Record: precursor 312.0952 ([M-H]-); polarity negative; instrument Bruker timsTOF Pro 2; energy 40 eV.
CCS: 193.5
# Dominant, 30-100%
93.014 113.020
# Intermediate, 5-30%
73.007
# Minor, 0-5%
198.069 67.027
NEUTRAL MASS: 313.1027
FORMULA: C17H13F2N3O
FRAGMENTS: 198.069 C11H8N3O-, 113.020 C6H3F2-, 93.014 C6H2F-, 73.007 C6H-
SMILES: Cn1ccnc1-c1cccc(NC(=O)c2ccc(F)cc2F)c1
NAME: 2,4-difluoro-N-[3-(1-methyl-1H-imidazol-2-yl)phenyl]benzamide
